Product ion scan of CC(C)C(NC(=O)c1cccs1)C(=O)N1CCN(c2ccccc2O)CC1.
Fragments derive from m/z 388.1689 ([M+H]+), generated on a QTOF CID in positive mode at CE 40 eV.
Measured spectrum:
S > 30 %: 182.064 [C9H12NOS+],179.119 [C10H15N2O+],110.990 [C5H3OS+]
M 5–30 %: 136.076 [C8H10NO+]
W ≤ 5 %: 177.103 [C10H13N2O+]
